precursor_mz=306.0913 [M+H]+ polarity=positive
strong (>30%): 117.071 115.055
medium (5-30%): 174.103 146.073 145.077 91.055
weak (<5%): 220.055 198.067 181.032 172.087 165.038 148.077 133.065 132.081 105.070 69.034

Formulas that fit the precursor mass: C14H15N3O3S (+2.0 ppm), C12H20NO4PS (-3.4 ppm), C8H17F2N3O5S (-5.5 ppm); 52 CHNOPSFCl formulas within 10 ppm. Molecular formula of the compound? C14H15N3O3S. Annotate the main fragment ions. 117.071 C9H9+, 115.055 C9H7+, 91.055 C7H7+. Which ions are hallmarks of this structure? 91.055 = benzyl/tropylium. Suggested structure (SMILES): O=S(=O)(Nc1noc(C2CC2)n1)c1ccc2c(c1)CCC2. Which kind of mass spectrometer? Bruker timsTOF Pro 2. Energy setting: 40 eV. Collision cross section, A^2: 172.4.
